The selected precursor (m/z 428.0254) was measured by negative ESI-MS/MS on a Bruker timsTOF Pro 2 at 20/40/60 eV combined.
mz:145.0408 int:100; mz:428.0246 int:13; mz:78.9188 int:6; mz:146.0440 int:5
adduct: [M-H]-
formula: C19H16BrN3O4
fragments: 145.0408 C8H5N2O-; 78.9188 Br-
diagnostic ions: 78.9188 = bromide
smiles: O=C(CCn1ncc(=O)c2ccccc21)Nc1cc2c(cc1Br)OCCO2
